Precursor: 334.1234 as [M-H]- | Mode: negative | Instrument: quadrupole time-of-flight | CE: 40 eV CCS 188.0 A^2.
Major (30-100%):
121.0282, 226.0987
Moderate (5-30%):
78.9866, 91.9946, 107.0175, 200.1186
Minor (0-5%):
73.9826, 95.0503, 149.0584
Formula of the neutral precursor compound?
C16H21N3O3S
Which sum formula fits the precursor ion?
C16H20N3O3S-
Moieties:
amide, sulfone, benzene ring, pyrazole
Annotation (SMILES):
Cc1ccccc1CCc1cc(NC(=O)C(C)S(C)(=O)=O)[nH]n1
